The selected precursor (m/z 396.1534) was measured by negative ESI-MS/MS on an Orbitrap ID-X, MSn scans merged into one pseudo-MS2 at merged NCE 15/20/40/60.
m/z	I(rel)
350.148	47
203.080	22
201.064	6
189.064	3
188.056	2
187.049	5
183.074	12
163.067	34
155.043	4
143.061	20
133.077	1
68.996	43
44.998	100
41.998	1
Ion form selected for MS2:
[M+HCOO]-
Mass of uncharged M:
351.1558
Possible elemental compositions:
C16H17N9O (-1.2 ppm), C15H27ClFN3OS (+1.3 ppm), C18H20F3N3O (-1.9 ppm), C12H25ClF3N3O3 (+4.4 ppm), C11H25F3N3O4P (+4.9 ppm); 24 CHNOPSFCl formulas within 5 ppm
Formula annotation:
C18H20F3N3O
Fragment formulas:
350.148 C18H19F3N3O-, 203.080 C9H10F3N2-, 163.067 C9H8FN2-, 143.061 C9H7N2-, 68.996 CF3-
Compute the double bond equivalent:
9
Inferred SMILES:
FC(F)(F)c1nn(CC(=O)NCCc2ccccc2)c2c1CCCC2
